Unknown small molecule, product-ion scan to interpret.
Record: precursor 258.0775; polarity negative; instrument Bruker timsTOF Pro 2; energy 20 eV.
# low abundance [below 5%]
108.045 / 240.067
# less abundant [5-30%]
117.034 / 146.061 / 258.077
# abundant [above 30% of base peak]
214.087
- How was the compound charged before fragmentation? [M-H]-
- Which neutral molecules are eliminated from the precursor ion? H2O (water) to 240.067, CO2 (carbon dioxide) to 214.087
- Which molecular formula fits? C14H13NO4
- Give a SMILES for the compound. O=C(O)C1CC1C(=O)NCc1cc2ccccc2o1
